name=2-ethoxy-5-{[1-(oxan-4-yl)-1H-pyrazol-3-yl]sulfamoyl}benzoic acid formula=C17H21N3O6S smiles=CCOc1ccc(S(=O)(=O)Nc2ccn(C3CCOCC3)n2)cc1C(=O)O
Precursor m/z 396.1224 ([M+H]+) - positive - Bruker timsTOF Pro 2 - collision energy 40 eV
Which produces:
83.0491 ... 0.157 [C5H7O+] / 121.0655 ... 0.045 [C8H9O+] / 137.0240 ... 0.049 [C7H5O3+] / 146.0022 ... 0.095 [C3H4N3O2S+] / 149.0604 ... 0.070 [C9H9O2+] / 179.0708 ... 0.045 / 200.0460 ... 0.051 / 200.0826 ... 0.139 / 211.0064 ... 0.072 [C9H7O4S+] / 228.0778 ... 0.131 / 229.0166 ... 0.048 [C9H9O5S+] / 266.0232 ... 0.221 [C10H8N3O4S+] / 266.0594 ... 0.060 [C11H12N3O3S+] / 276.0437 ... 0.173 [C12H10N3O3S+] / 294.0549 ... 1.000 [C12H12N3O4S+] / 324.0660 ... 0.197 [C13H14N3O5S+]
